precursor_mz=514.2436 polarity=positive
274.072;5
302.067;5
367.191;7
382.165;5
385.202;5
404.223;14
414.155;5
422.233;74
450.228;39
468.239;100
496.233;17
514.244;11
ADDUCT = [M+H]+
FORMULA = C28H35NO8
FRAGMENTS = 496.233 C28H34NO7+; 468.239 C27H34NO6+; 450.228 C27H32NO5+; 422.233 C26H32NO4+; 414.155 C22H24NO7+; 404.223 C26H30NO3+; 367.191 C23H27O4+; 302.067 C15H12NO6+
CLASS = Amino acids, peptides, and analogues
SMILES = CC(C)=CCCC1(C)Oc2cc3c(c4c2C2C(O4)C(C)(O)CCC21)CN(C(CCC(=O)O)C(=O)O)C3=O
INSTRUMENT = Orbitrap ID-X
COLLISION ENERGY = NCE 30%
